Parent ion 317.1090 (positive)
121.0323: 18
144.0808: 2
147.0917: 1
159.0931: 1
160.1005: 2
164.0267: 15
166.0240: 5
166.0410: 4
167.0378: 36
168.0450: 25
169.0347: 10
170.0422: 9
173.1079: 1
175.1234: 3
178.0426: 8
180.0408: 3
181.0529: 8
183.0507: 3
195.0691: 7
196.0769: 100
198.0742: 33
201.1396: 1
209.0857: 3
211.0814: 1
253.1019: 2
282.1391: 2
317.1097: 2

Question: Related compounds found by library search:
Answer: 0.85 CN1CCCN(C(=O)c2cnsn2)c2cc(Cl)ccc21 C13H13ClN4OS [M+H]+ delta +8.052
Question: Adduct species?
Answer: [M+H]+
Question: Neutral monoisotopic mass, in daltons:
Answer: 316.1012
Question: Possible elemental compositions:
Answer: C14H21ClN2O2S (+1.6 ppm), C12H20N4O2S2 (-3.3 ppm), C16H22Cl2O2 (+6.4 ppm); 61 CHNOPSFCl formulas within 10 ppm
Question: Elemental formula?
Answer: C14H21ClN2O2S
Question: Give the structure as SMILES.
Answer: CN1CCCN(CCCS(C)(=O)=O)c2cc(Cl)ccc21
Question: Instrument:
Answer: Bruker timsTOF Pro 2
Question: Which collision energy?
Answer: 40 eV
Question: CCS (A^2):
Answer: 165.5
